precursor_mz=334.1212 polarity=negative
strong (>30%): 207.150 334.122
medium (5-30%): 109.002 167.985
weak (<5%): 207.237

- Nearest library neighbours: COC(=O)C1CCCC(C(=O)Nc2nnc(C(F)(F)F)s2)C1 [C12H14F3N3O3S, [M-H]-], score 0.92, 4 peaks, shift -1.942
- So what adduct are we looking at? [M-H]-
- Formulas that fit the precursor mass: C14H20F3N3OS (+1.7 ppm), C10H24Cl2FN5O2 (-1.9 ppm), C12H22F4NO3P (+3.4 ppm), C11H24F2NO6P (-7.3 ppm), C24H17NO (-7.6 ppm); 58 CHNOPSFCl formulas within 10 ppm
- Give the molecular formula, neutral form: C14H20F3N3OS
- Peak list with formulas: 167.985 C3HF3N3S-
- Which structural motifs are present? amide; trifluoromethyl
- Compound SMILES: C1(C(C)(C)C)CCC(C(=O)Nc2nnc(C(F)(F)F)s2)CC1
- Instrument: Bruker timsTOF Pro 2
- Energy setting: 40 eV
- Collision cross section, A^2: 179.7
